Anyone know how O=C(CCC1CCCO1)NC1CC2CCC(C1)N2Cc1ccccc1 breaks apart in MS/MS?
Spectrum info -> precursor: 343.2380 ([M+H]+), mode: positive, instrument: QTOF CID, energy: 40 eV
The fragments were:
{"mz": [70.065, 81.070, 85.028, 91.054, 127.076, 200.144, 343.238],
 "RelativeIntensity": [2, 2, 4, 73, 8, 100, 10],
 "ann": ["C4H8N+", "C6H9+", "C4H5O2+", "C7H7+", "C7H11O2+", "C14H18N+", "C21H31N2O2+"]}
Collision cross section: 184.5
